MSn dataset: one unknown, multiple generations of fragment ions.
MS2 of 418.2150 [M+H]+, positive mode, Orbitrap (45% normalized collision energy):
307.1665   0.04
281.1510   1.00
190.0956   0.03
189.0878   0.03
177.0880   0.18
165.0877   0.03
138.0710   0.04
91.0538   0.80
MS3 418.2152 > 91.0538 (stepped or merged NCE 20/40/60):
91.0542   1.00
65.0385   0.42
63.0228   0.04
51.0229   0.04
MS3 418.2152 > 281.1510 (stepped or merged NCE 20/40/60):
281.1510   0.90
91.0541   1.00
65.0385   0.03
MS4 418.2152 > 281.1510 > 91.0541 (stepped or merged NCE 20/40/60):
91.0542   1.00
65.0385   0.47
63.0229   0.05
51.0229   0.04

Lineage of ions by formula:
C23H25FN7+ -(C16H18FN7)-> C7H7+
C23H25FN7+ -(C8H8FN)-> C15H17N6+ -(C8H10N6)-> C7H7+
Q: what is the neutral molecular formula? C23H24FN7. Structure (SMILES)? Cn1ncc2c(NCc3ccccc3)nc(N3CCN(c4ccc(F)cc4)CC3)nc21.
